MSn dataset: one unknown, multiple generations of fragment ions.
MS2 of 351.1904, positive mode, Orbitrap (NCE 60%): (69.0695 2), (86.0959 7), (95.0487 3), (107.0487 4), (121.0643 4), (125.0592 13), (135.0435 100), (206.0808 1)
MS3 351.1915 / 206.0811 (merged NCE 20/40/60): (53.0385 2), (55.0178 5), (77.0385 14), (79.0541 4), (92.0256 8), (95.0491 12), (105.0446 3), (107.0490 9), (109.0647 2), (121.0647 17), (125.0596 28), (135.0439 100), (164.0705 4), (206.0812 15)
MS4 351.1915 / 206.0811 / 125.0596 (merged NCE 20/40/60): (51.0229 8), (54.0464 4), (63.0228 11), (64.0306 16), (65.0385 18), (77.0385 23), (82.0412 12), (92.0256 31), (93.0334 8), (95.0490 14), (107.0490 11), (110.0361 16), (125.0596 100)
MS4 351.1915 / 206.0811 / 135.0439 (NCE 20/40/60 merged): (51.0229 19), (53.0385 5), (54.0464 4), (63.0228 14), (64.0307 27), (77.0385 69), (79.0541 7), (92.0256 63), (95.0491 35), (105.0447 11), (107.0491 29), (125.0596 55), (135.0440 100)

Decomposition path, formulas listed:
C18H27N2O5+, minus C7H15NO2 gives C11H12NO3+, minus C4H3NO gives C7H9O2+
C18H27N2O5+, minus C7H15NO2 gives C11H12NO3+, minus C3H5NO gives C8H7O2+
1. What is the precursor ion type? [M+H]+
2. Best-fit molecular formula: C18H26N2O5
3. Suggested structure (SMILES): COC(=O)C(CC(C)C)NC(=O)CCNC(=O)c1cccc(OC)c1
